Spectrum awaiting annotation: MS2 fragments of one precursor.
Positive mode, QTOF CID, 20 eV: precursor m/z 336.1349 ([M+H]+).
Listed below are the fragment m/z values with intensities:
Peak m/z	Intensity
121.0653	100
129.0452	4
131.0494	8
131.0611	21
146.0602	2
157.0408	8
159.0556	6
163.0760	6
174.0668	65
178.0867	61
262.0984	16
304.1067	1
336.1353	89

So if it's [M+H]+, the molecule itself is 336.1349 - 1.0073 = 335.1276 Da.
How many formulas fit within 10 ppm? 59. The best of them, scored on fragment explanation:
C10H19FN7O3P +1.6 ppm, 96%
C19H17N3O3 +1.9 ppm, 100%
C14H18ClN7O +4.4 ppm, 100%
C13H18N7O2P +5.0 ppm, 100%
Fragment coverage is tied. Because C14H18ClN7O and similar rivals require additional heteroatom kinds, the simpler C19H17N3O3 is chosen (+1.9 ppm; RDBE 13).
Product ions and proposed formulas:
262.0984 C16H12N3O+, loss of C3H6O2 (methyl acetate or propionic acid)
178.0867 C10H12NO2+, loss of C9H6N2O
174.0668 C9H8N3O+, loss of C10H10O2
157.0408 C9H5N2O+, loss of C10H13NO2
131.0611 C8H7N2+, loss of C11H11NO3
131.0494 C9H7O+, loss of C10H11N3O2
121.0653 C8H9O+, loss of C11H9N3O2
Rough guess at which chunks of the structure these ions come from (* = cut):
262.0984 *C(NC(=O)c1cnc2ccccc2n1)c1ccccc1
178.0867 *NC(CC(=O)OC)c1ccccc1
174.0668 *NC(=O)c1cnc2ccccc2n1
157.0408 *C(=O)c1cnc2ccccc2n1
Our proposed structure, COC(=O)CC(NC(=O)c1cnc2ccccc2n1)c1ccccc1, matches the formula C19H17N3O3.
